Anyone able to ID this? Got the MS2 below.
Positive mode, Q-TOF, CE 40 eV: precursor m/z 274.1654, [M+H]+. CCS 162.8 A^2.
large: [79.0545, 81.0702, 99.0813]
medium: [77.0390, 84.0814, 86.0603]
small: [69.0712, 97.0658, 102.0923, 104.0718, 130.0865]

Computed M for [M+H]+: 274.1654 - 1.0073 = 273.1581
Formula: C13H23NO5, +1.8 ppm, RDBE 3 (one of 9 candidates at 10 ppm).
Observed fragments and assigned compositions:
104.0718 C4H10NO2+, loss of C9H14O3
99.0813 C6H11O+, loss of C7H13NO4
86.0603 C4H8NO+, loss of C9H16O4
84.0814 C5H10N+, loss of C8H14O5
81.0702 C6H9+, loss of C7H15NO5
79.0545 C6H7+, loss of C7H17NO5
77.0390 C6H5+, loss of C7H19NO5
Compound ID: 2-methyl-2-{2-[(oxan-2-yl)methoxy]propanamido}propanoic acid; molecular formula C13H23NO5; SMILES CC(OCC1CCCCO1)C(=O)NC(C)(C)C(=O)O
Exact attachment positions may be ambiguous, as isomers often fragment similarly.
